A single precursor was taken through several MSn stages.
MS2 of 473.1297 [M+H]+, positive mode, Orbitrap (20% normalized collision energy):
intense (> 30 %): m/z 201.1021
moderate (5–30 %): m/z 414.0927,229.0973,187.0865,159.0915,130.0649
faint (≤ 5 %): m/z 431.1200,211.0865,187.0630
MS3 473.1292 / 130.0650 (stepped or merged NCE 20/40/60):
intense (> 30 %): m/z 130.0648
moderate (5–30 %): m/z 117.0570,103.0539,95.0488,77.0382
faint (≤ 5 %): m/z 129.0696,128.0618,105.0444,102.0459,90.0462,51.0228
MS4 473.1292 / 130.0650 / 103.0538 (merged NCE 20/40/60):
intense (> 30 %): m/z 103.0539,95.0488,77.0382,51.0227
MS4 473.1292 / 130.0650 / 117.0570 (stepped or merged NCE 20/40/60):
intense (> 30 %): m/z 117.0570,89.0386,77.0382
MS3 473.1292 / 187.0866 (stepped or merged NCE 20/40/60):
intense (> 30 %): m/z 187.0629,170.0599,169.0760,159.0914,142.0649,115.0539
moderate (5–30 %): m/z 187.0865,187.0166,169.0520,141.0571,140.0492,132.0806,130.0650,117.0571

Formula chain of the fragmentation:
C22H19F6N2O3+, minus C13H11F6NO3 gives C9H8N+, minus CHN gives C8H7+
C22H19F6N2O3+, minus C13H11F6NO3 gives C9H8N+, minus CH gives C8H7N+
C22H19F6N2O3+, minus C11H8F6O2 gives C11H11N2O+
- Formula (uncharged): C22H18F6N2O3
- Output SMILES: CC(=O)NC(Cc1c[nH]c2ccccc12)C(=O)OCc1cc(C(F)(F)F)cc(C(F)(F)F)c1
